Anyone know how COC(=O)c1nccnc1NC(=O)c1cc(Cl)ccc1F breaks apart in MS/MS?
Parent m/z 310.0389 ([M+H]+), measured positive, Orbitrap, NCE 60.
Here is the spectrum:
over 30%	156.9846 [C7H3ClFO+]
5 to 30%	156.9963	250.0181 [C11H6ClFN3O+]
up to 5%	207.0120	147.0003
